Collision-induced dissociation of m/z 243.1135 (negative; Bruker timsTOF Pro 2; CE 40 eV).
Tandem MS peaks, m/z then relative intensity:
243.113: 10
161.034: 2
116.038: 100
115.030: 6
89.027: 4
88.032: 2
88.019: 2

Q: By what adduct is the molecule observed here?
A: [M-H]-
Q: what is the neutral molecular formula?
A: C14H16N2O2
Q: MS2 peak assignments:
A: 116.038 C7H4N2-, 115.030 C7H3N2-
Q: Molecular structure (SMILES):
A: C1CCCC1COC(=O)c1cccc2[nH]ncc12
Q: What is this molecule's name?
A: cyclopentylmethyl 1H-indazole-4-carboxylate
